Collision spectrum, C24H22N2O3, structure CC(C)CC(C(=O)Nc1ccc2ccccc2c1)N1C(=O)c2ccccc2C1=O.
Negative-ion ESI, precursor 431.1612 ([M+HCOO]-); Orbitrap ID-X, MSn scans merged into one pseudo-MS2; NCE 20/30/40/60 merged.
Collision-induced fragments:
mass/charge: 41.998, 146.025, 159.032, 167.058, 216.103, 341.150, 385.156
Intensity: 0.181, 0.903, 0.198, 0.026, 0.028, 0.044, 1.000
